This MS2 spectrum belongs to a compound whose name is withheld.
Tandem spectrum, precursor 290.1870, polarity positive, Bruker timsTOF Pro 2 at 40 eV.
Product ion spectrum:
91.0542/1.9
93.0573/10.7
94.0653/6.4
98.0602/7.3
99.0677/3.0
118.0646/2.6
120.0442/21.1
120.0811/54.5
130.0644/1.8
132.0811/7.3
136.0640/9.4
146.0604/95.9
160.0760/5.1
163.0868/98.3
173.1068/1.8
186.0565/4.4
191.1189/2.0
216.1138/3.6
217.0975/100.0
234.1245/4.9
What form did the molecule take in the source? [M+H]+. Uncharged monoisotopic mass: 289.1790. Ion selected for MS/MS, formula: C16H24N3O2+. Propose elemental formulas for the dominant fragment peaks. 217.0975 C12H13N2O2+, 163.0868 C9H11N2O+, 146.0604 C9H8NO+. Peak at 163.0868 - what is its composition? C9H11N2O+. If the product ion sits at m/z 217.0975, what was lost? C4H11N. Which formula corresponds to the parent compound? C16H23N3O2. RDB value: 7. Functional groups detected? amide, lactam, aniline nitrogen, benzene ring. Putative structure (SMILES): CN1CCC(Nc2ccc(C(=O)NC(C)(C)C)cc2)C1=O.
